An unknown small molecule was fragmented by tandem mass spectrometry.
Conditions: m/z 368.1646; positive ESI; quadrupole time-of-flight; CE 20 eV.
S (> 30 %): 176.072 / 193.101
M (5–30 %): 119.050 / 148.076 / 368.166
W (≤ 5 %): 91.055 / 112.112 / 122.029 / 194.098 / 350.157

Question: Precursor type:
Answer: [M+H]+
Question: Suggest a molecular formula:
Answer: C17H25N3O4S
Question: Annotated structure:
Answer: CCS(=O)(=O)N1CCC(NC(=O)CNC(=O)c2ccc(C)cc2)CC1
